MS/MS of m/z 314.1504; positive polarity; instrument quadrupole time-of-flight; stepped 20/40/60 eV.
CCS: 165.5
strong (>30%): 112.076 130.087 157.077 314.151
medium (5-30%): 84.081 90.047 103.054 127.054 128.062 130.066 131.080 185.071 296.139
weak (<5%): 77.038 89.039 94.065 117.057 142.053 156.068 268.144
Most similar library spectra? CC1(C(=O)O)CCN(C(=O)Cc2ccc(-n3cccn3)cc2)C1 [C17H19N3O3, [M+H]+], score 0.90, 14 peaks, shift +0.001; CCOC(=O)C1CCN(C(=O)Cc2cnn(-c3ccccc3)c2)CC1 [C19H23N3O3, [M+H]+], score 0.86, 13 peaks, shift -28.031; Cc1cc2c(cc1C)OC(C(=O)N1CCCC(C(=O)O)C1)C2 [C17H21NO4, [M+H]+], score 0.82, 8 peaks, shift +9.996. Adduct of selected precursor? [M+H]+. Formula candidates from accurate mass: C9H21ClFN7O2 (+0.6 ppm), C17H19N3O3 (+1.5 ppm), C8H24N7O2PS (-5.9 ppm); 34 CHNOPSFCl formulas within 10 ppm. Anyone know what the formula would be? C17H19N3O3. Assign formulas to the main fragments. 157.077 C10H9N2+, 130.087 C6H12NO2+, 130.066 C9H8N+, 112.076 C6H10NO+, 84.081 C5H10N+. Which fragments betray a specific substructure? 84.081 = tetrahydropyridinium (piperidine type), 77.038 = phenyl. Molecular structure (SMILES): n1(-c2ccc(CC(=O)N3CCC(C(=O)O)CC3)cc2)cccn1.
